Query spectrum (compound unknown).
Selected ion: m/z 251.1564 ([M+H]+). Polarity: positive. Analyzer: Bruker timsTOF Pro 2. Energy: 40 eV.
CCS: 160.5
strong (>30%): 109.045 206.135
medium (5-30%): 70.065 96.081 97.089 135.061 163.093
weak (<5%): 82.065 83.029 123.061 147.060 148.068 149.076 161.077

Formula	C14H19FN2O
Smiles	NC(=O)CN1CCC(Cc2ccccc2F)CC1
